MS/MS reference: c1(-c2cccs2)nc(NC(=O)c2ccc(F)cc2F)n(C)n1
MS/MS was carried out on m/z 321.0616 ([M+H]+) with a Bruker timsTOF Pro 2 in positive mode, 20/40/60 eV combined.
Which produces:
110.007|3
113.021|27
137.018|3
141.016|100
182.039|3
303.052|10
321.063|97
CCS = 167.2
